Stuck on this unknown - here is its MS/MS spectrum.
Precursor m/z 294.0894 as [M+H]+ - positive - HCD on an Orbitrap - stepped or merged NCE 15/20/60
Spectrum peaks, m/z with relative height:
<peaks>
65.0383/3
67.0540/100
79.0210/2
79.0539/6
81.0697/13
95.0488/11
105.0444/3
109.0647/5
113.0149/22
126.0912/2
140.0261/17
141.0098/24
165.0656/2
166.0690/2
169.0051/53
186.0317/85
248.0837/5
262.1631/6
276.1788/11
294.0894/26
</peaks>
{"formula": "C15H16ClNO3", "smiles": "c1(Cl)ccc(C(NC(=O)CC2C=CCC2)C(=O)O)cc1"}
